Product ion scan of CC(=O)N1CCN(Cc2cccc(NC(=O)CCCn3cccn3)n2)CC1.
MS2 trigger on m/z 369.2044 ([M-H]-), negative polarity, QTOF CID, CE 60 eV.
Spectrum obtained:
67.0312 ... 100 (C3H3N2-); 133.0395 ... 7 (C7H5N2O-); 107.0604 ... 6 (C6H7N2-); 107.0584 ... 3.
